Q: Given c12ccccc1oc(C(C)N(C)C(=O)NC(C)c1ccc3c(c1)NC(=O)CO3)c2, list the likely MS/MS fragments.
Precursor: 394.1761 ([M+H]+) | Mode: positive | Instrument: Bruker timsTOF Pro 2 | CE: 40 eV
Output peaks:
# +++ above 30% of base peak
176.0714 [C10H10NO2+] 145.0655 [C10H9O+]
# ++ 5-30%
148.0765 [C9H10NO+] 117.0707 [C9H9+]
# + below 5%
120.0814 [C8H10N+] 119.0500 [C8H7O+] 115.0549 [C9H7+] 106.0656 [C7H8N+] 91.0551 [C7H7+]
CCS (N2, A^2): 193.2
